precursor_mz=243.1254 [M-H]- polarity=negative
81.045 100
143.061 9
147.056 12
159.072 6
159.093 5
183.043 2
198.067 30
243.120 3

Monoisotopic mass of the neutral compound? 244.1324
Provide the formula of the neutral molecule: C13H16N4O
Note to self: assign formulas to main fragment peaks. 198.067 C11H8N3O-; 147.056 C8H7N2O-; 143.061 C9H7N2-; 81.045 C4H5N2-
Which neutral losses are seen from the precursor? C2H7N (dimethylamine or ethylamine) to 198.067
Can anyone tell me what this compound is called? N-[2-(dimethylamino)phenyl]-3-methyl-1H-pyrazole-5-carboxamide
Annotated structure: Cc1cc(C(=O)Nc2ccccc2N(C)C)[nH]n1
Instrument: Bruker timsTOF Pro 2
Which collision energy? 40 eV
CCS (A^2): 161.8
